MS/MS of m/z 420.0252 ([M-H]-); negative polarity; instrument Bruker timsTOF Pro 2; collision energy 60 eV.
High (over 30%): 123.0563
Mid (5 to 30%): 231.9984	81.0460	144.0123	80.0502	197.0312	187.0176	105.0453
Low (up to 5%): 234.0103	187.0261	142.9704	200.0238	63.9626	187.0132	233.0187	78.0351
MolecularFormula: C18H16ClN3O3S2
Candidate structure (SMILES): c1c(S(=O)(=O)Nc2ccccc2Sc2ccc(Cl)cc2)cn(C)c1C(N)=O
Proper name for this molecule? 4-({2-[(4-chlorophenyl)sulfanyl]phenyl}sulfamoyl)-1-methyl-1H-pyrrole-2-carboxamide
